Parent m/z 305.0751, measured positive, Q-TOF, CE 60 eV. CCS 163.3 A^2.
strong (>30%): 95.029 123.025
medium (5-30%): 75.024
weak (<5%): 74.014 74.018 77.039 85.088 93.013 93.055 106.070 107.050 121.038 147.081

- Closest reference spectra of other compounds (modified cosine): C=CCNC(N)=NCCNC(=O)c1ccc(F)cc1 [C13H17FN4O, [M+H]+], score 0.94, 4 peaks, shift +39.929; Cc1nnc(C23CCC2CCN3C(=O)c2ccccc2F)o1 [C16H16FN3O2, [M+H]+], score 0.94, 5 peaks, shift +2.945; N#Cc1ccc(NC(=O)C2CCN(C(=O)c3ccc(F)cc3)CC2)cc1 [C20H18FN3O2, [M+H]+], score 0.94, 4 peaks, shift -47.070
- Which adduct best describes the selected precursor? [M+H]+
- Possible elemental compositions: C8H21N2O4PS2 (-0.7 ppm), C7H17FN4O4S2 (+1.0 ppm), C15H13FN2O2S (-1.2 ppm), C10H9ClN10 (-7.2 ppm); 67 CHNOPSFCl formulas within 10 ppm
- Give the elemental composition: C15H13FN2O2S
- Formula, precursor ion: C15H14FN2O2S+
- Proposed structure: NC(=O)c1c(NC(=O)c2ccccc2F)sc2c1CCC2
- Any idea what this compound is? 2-(2-fluorobenzamido)-4H,5H,6H-cyclopenta[b]thiophene-3-carboxamide
